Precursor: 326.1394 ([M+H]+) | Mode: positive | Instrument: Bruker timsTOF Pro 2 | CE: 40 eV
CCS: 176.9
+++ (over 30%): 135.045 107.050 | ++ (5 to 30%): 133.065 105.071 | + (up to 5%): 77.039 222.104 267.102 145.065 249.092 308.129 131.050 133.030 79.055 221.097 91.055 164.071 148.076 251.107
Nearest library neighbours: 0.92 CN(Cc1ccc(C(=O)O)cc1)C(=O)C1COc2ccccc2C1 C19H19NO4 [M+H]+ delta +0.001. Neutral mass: 325.1314. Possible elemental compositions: C19H19NO4 (+2.2 ppm), C19H20ClN3 (-7.5 ppm), C13H24ClNO6 (+8.9 ppm); 44 CHNOPSFCl formulas within 10 ppm. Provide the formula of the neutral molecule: C19H19NO4. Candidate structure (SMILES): CN(Cc1ccc(C(=O)O)cc1)C(=O)C1CCOc2ccccc21. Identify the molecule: 4-{[1-(3,4-dihydro-2H-1-benzopyran-4-yl)-N-methylformamido]methyl}benzoic acid.
